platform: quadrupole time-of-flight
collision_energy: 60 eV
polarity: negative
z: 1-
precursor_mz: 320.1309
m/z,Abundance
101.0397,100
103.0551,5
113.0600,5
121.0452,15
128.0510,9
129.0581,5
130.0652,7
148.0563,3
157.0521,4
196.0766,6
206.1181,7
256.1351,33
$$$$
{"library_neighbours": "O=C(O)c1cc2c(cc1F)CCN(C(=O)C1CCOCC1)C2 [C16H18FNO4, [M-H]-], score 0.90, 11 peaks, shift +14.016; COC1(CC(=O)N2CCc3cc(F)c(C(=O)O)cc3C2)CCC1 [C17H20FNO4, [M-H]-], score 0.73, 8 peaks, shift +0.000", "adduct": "[M-H]-", "candidate_formulas": "C17H20FNO4 (+1.7 ppm), C7H22Cl2FN9 (+7.0 ppm), C12H23N3O5S (+7.3 ppm), C17H21ClFN3 (-8.2 ppm), C12H18F3N5O2 (-9.6 ppm); 36 CHNOPSFCl formulas within 10 ppm", "formula": "C17H20FNO4", "fragments": "128.0510 C9H6N-; 121.0452 C8H6F-; 101.0397 C8H5-", "smiles": "CC1(C(=O)N2CCc3cc(F)c(C(=O)O)cc3C2)CCCOC1"}
